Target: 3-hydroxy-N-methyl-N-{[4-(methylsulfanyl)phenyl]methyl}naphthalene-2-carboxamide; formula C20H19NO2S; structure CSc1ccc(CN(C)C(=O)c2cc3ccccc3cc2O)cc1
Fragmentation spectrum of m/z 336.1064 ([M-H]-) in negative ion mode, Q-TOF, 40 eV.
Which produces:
109.0116	17	C6H5S-
114.0481	33	C9H6-
122.0185	6	C7H6S-
134.0073	22
136.0226	53
142.0423	26	C10H6O-
143.0502	55	C10H7O-
149.0304	4	C8H7NS-
150.0382	59	C8H8NS-
171.0444	9	C11H7O2-
248.0649	8
274.0446	6
288.0491	100	C18H10NOS-
302.0637	5	C19H12NOS-
303.0727	18	C19H13NOS-
306.0596	51	C18H12NO2S-
